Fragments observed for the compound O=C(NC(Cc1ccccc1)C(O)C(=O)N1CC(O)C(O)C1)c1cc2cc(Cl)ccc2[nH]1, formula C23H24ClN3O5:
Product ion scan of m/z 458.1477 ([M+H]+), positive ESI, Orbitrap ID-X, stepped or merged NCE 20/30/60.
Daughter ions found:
mz, Height, Annotation
91.0540, 5, C7H7+
104.0704, 43, C4H10NO2+
115.0541, 4, C9H7+
120.0806, 15, C8H10N+
132.0807, 24, C9H10N+
150.0105, 4, C8H5ClN+
150.0913, 4, C9H12NO+
162.0763, 4, C6H12NO4+
178.0057, 100, C9H5ClNO+
281.1501, 4, C14H21N2O4+
327.0899, 22, C18H16ClN2O2+
355.0844, 4, C19H16ClN2O3+
